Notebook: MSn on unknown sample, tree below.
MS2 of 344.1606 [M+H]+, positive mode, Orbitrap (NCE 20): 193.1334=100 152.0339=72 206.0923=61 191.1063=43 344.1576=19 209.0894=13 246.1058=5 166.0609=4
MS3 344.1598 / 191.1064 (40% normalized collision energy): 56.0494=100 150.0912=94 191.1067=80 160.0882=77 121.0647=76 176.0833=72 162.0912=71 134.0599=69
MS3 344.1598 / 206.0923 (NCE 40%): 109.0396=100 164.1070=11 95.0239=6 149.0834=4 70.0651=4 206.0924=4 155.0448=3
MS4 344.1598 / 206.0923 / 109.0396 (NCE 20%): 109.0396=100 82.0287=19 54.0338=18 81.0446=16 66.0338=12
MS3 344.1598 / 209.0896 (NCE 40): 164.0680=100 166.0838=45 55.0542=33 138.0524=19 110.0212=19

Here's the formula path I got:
C18H22N3O4+, minus C8H10O2 gives C10H12N3O2+, minus C5H7NO gives C5H5N2O+
Based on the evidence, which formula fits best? C18H21N3O4. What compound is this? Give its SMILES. COc1cccc(N2CCN(C(=O)c3c[nH]c(=O)cc3OC)CC2)c1. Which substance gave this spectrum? 4-methoxy-5-[4-(3-methoxyphenyl)piperazine-1-carbonyl]-1,2-dihydropyridin-2-one.
